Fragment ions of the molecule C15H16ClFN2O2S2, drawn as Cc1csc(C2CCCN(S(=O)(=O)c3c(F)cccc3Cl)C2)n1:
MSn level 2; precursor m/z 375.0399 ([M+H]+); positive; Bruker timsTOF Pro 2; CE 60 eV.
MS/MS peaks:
[82.0658,16] [100.0219,39] [113.0297,14] [126.0375,100] [128.9906,16] [137.0297,17] [139.0445,13] [152.0532,41]
CCS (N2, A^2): 173.6
